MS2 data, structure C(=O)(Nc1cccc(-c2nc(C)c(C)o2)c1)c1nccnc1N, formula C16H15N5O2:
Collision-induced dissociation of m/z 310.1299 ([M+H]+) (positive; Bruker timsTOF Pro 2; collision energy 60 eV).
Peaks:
65.0404/4, 67.0298/18, 90.0349/15, 92.0506/4, 94.0409/100
105.0572/6, 118.0287/58, 119.0606/7, 120.0430/6, 127.0542/6
128.0502/6, 145.0410/20, 145.0758/4, 146.0235/47, 146.0850/15
188.0899/4, 189.1016/8, 199.0882/10, 215.0815/25
CCS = 178.5
